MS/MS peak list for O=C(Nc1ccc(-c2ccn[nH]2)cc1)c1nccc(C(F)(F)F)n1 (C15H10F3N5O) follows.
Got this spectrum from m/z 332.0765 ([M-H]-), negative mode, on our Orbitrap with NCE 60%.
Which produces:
small [below 5%]: 128.0494,156.0439
medium [5-30%]: 41.9979,50.0029,68.9949,77.0136
large [above 30% of base peak]: 184.0499
